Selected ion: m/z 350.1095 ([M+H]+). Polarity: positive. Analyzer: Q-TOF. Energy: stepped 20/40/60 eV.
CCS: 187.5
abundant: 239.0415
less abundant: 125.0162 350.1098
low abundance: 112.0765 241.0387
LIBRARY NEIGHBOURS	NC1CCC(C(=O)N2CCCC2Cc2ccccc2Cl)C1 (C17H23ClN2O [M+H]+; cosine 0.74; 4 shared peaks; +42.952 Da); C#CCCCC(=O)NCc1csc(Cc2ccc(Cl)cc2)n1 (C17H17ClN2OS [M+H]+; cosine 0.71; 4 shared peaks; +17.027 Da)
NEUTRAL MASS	349.1016
FORMULA	C17H20ClN3OS
PRECURSOR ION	C17H21ClN3OS+
SMILES	Cc1nc(NC(=O)C2CCC(N)C2)sc1Cc1cccc(Cl)c1
NAME	3-amino-N-{5-[(3-chlorophenyl)methyl]-4-methyl-1,3-thiazol-2-yl}cyclopentane-1-carboxamide
